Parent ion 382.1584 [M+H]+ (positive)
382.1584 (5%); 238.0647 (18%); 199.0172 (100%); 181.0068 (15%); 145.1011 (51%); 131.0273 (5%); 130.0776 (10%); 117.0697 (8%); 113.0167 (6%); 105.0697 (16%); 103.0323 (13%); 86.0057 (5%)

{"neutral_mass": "381.1511", "candidate_formulas": "C21H23N3O2S (+0.1 ppm), C13H27N5O4S2 (+1.8 ppm), C9H26F2N7O3PS (-3.2 ppm); 51 CHNOPSFCl formulas within 5 ppm", "formula": "C21H23N3O2S", "groups": "amide, thioether, benzene ring, pyrimidine", "name": "N-cyclopropyl-N-[3-(2-methylphenyl)cyclobutyl]-5-oxo-2H,3H,5H-[1,3]thiazolo[3,2-a]pyrimidine-6-carboxamide", "smiles": "O=C(c1cnc2n(c1=O)CCS2)N(C1CC1)C1CC(c2ccccc2C)C1", "instrument": "Orbitrap ID-X", "collision_energy": "stepped or merged NCE 20/30/60"}
